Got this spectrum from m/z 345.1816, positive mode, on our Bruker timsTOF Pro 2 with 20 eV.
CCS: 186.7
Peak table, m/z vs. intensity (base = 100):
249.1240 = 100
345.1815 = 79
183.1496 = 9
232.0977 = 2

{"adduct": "[M+H]+", "neutral_mass": "344.1736", "formula": "C19H24N2O4", "smiles": "O=C(Cc1ccc2c(c1)OCO2)NC1CCN(C(=O)C2CCCC2)C1"}
